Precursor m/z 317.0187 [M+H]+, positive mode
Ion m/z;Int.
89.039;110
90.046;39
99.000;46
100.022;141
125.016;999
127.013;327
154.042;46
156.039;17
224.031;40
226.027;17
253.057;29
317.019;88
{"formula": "C12H13ClN2O2S2", "fragments": "125.016 C7H6Cl+; 100.022 C4H6NS+; 90.046 C7H6+; 89.039 C7H5+", "smiles": "O=S(=O)(Cc1ccccc1Cl)NCCc1nccs1", "instrument": "Bruker timsTOF Pro 2", "collision_energy": "stepped 20/40/60 eV", "ccs": "164.0"}
